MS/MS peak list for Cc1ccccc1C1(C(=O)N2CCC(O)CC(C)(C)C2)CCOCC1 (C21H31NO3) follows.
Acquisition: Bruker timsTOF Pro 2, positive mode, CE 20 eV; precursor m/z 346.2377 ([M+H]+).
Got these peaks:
#m/e I(rel) ion
126.1284 0.123 C8H16N+
131.0862 0.099 C10H11+
144.1388 0.029 C8H18NO+
157.1019 0.039 C12H13+
175.1125 0.702 C12H15O+
346.2383 1.000 C21H32NO3+
